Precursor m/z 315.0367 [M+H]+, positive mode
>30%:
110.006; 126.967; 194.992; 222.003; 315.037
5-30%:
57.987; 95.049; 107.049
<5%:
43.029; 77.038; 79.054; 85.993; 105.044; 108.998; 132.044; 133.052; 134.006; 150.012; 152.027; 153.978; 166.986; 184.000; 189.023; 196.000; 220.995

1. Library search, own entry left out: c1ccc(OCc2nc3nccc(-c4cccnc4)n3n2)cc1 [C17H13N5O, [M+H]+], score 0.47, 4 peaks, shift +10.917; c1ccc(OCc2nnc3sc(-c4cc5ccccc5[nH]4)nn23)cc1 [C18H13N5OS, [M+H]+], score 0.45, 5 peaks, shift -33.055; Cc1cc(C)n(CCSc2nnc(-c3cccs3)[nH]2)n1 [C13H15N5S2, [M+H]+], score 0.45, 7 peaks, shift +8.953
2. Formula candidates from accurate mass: C14H10N4OS2 (-0.6 ppm), C17H9F2O2P (-4.5 ppm), C11H17ClFO3PS (-4.6 ppm); 46 CHNOPSFCl formulas within 5 ppm
3. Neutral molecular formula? C14H10N4OS2
4. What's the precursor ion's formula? C14H11N4OS2+
5. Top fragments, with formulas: 222.003 C8H6N4S2+; 107.049 C7H7O+; 95.049 C6H7O+; 79.054 C6H7+
6. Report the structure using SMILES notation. c1ccc(OCc2nn3c(-c4cccs4)nnc3s2)cc1
7. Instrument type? Orbitrap ID-X
8. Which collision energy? merged NCE 20/30/60
